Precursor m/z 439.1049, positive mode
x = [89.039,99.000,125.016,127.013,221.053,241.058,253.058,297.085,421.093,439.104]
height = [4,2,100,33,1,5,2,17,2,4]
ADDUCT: [M+H]+
FORMULA: C21H18ClF3N2O3
FRAGMENTS: 241.058 C11H8F3N2O+; 89.039 C7H5+
GROUPS: alcohol; benzene ring; trifluoromethyl; aryl chloride
SMILES: O=c1c(C(F)(F)F)cc(-c2ccccc2)nn1CC(O)COCc1ccccc1Cl
INSTRUMENT: Bruker timsTOF Pro 2
COLLISION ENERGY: stepped 20/40/60 eV
CCS: 188.0
